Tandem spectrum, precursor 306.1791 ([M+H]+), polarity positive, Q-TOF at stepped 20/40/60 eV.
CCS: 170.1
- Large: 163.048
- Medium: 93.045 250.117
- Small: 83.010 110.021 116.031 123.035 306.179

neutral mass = 305.1715
precursor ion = C14H23F3N3O+
fragments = 250.117 C10H15F3N3O+; 163.048 C6H6F3N2+; 93.045 C5H5N2+
formula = C14H22F3N3O
rdbe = 4
groups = secondary amine, pyrazole, trifluoromethyl
smiles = CC1(C)CC(NCc2cnn(CC(F)(F)F)c2)C(C)(C)O1
